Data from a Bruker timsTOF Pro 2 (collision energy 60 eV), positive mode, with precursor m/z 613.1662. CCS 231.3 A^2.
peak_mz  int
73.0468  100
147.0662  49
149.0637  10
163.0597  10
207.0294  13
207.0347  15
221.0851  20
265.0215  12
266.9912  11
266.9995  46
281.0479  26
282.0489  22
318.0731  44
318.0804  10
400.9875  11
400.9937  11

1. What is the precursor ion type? [2M+Na]+
2. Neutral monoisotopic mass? 295.0878
3. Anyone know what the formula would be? C14H17NO4S
4. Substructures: carboxylic acid, sulfonamide, benzene ring
5. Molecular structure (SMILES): N(C1CC1C1CC1C(=O)O)S(=O)(=O)Cc1ccccc1
